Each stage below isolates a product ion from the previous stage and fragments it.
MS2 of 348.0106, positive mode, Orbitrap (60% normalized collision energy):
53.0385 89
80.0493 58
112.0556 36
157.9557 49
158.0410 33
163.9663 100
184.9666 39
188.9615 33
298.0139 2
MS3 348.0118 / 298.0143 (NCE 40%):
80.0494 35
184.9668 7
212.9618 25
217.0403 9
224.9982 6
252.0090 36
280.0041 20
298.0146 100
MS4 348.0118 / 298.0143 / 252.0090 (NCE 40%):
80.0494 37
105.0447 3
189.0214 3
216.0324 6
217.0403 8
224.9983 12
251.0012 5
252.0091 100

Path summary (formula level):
C13H10Cl2F2N3O2+, minus CF2 gives C12H10Cl2N3O2+, minus CH2O2 gives C11H8Cl2N3+
Which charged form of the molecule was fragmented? [M+H]+. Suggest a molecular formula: C13H9Cl2F2N3O2. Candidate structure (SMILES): O=C(Nc1ncc(Cl)cc1Cl)c1oc(C2CC2)nc1C(F)F.
